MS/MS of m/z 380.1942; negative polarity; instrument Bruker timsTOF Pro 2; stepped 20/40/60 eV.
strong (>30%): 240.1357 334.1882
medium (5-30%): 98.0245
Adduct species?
[M+HCOO]-
Which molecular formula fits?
C16H25N5O3
Peak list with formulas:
334.1882 C16H24N5O3-, 240.1357 C11H18N3O3-, 98.0245 C4H4NO2-
Give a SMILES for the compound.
Cc1n[nH]cc1CNC(=O)C1CC(=O)N(CCN2CCOCC2)C1
